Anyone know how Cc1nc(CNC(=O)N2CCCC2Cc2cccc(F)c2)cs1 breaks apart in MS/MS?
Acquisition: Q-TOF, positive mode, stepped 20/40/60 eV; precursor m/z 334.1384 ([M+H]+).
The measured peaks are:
strong (>30%): 109.046 [C7H6F+] 112.022 155.028 180.119 [C11H15FN+] 206.098 [C12H13FNO+] 334.139 [C17H21FN3OS+]
medium (5-30%): 135.061 [C9H8F+] 188.088 [C12H11FN+]
Ion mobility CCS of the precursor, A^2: 169.7
